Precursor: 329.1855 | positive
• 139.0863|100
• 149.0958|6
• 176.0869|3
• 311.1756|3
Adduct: [M+H]+
Candidate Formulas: C9H22F2N8O3 (-0.2 ppm), C15H28F3O2P (+1.0 ppm), C19H24N2O3 (-1.4 ppm), C12H24N8OS (-3.5 ppm); 19 CHNOPSFCl formulas within 5 ppm
Formula: C19H24N2O3
Smiles: CCC(CC(=O)Nc1c(C)ccn(C)c1=O)c1ccc(OC)cc1
Instrument: Orbitrap ID-X
Collision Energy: NCE 20%
